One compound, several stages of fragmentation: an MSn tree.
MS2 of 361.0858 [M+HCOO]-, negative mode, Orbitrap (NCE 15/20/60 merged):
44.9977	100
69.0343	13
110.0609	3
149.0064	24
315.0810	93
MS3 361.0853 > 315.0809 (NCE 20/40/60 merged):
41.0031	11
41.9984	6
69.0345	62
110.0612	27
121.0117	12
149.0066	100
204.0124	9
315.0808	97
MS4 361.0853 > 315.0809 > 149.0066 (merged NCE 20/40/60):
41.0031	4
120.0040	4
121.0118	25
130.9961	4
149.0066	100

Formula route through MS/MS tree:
C17H17N2O5S- -(CH2O2)-> C16H15N2O3S- -(C8H10N2O2)-> C8H5OS-
{"formula": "C16H16N2O3S", "smiles": "c1(C)onc(C)c1CC(=O)NCc1cc(-c2ccco2)cs1"}
